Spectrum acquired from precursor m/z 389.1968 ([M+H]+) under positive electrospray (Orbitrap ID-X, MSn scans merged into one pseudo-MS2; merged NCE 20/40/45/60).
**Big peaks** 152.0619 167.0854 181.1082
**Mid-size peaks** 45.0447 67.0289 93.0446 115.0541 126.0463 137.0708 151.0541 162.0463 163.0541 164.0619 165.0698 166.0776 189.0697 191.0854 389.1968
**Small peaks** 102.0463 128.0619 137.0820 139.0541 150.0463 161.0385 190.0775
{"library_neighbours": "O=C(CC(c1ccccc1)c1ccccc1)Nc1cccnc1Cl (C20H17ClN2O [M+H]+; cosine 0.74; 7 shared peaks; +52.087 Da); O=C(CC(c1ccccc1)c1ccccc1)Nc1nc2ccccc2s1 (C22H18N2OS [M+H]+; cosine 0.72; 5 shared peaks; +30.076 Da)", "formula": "C23H24N4O2", "precursor_ion": "C23H25N4O2+", "fragments": "181.1082 C8H13N4O+; 167.0854 C13H11+; 165.0698 C13H9+", "smiles": "O=C(CC(c1ccccc1)c1ccccc1)Nc1cc(N2CCOCC2)ncn1"}
